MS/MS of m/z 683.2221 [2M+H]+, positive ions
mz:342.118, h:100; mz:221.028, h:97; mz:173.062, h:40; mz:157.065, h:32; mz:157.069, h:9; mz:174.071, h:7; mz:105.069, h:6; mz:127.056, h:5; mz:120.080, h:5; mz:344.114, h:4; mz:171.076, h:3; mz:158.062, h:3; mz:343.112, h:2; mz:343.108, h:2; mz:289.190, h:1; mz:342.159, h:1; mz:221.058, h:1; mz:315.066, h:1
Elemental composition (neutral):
C19H19NO3S
Formula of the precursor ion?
C38H39N2O6S2+
Q: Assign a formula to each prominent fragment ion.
221.028 C11H9O3S+, 157.065 C11H9O+, 120.080 C8H10N+, 105.069 C8H9+
Name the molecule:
4-methoxy-N-(2-phenylethyl)naphthalene-1-sulfonamide
What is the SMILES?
COc1ccc(S(=O)(=O)NCCc2ccccc2)c2ccccc12
Instrument:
Bruker timsTOF Pro 2
Collision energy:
stepped 20/40/60 eV
Collision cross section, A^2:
245.1
